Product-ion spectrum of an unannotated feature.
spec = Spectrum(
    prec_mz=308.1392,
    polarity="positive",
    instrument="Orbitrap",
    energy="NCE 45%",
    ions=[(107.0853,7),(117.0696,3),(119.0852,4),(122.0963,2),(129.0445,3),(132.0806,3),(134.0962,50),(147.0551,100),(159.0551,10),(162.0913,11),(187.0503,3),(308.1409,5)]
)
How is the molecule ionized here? [M+H]+
What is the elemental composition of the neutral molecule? C18H17N3O2
Compound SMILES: Cc1cc(C)cc(NC(=O)Cn2cnc3ccccc3c2=O)c1
